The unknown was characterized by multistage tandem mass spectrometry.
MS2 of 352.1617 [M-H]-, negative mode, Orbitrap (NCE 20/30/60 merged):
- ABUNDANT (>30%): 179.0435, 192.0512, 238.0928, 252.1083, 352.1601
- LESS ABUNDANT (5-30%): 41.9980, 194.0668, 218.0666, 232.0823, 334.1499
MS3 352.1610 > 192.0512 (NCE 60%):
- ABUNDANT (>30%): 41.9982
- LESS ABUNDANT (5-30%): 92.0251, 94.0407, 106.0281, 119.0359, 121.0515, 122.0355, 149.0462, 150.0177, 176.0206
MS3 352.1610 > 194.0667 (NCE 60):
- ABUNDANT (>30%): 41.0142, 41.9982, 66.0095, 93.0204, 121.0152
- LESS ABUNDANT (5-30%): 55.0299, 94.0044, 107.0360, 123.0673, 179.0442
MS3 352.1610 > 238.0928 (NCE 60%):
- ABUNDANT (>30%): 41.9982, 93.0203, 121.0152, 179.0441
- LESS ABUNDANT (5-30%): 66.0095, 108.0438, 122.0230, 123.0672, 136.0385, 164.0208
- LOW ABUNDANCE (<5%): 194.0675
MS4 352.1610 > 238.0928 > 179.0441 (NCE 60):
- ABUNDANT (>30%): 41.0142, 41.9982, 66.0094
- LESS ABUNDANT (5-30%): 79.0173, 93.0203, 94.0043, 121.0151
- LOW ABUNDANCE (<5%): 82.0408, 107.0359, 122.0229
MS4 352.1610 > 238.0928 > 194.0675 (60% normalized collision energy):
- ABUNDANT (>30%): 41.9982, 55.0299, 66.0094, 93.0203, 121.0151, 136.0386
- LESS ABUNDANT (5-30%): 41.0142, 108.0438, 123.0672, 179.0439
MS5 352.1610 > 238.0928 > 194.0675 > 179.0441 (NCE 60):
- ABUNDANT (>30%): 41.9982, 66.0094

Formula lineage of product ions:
C15H22N5O5- -(C8H16O3)-> C7H6N5O2-
C15H22N5O5- -(C6H10O2)-> C9H12N5O3- -(C3H7O)-> C6H5N5O2-
C15H22N5O5- -(C6H10O2)-> C9H12N5O3- -(C2H4O)-> C7H8N5O2- -(CH3)-> C6H5N5O2-
Formula: C15H23N5O5
Smiles: C=CCOCC(O)Cn1c(NCC(C)O)nc2c1c(=O)[nH]c(=O)n2C
